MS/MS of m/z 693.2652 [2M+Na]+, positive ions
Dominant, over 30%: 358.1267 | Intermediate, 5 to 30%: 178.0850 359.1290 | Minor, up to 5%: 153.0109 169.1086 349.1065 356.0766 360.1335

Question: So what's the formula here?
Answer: C17H21NO6
Question: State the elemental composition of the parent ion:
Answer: C34H42N2NaO12+
Question: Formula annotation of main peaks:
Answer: 358.1267 C17H21NNaO6+; 178.0850 C8H13NNaO2+
Question: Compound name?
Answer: 1-[2-(1,3-dioxaindan-5-yl)acetyl]-3-(methoxymethyl)piperidine-3-carboxylic acid
Question: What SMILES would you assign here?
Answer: COCC1(C(=O)O)CCCN(C(=O)Cc2ccc3c(c2)OCO3)C1
Question: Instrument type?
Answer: Bruker timsTOF Pro 2
Question: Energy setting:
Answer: 60 eV
Question: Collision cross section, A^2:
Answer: 239.5
